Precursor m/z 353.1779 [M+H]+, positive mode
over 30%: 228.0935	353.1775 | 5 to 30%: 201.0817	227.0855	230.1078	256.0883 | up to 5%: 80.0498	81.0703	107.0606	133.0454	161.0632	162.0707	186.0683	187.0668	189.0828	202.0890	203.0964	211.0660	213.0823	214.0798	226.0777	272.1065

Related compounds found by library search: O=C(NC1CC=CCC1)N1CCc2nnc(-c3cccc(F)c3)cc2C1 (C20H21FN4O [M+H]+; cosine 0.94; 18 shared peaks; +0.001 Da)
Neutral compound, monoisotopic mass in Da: 352.1699
Candidate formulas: C8H24F3N8O2P (-1.6 ppm), C20H21FN4O (+1.9 ppm), C13H29N4O3PS (+2.3 ppm); 52 CHNOPSFCl formulas within 10 ppm
Formula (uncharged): C20H21FN4O
Rings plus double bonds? 12
Predicted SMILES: c1c(-c2ccc(F)cc2)nnc2c1CN(C(=O)NC1CC=CCC1)CC2
Instrument: Bruker timsTOF Pro 2
Energy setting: 20/40/60 eV combined
Collision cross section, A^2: 192.0
